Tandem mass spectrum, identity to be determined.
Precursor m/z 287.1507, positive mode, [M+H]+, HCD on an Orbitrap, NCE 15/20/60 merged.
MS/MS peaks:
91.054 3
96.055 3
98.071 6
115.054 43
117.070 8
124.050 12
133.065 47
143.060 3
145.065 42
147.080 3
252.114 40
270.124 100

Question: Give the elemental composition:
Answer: C15H18N4O2
Question: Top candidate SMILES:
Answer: COc1cccc2c1CCC2(N)C(=O)Nc1ccn(C)n1
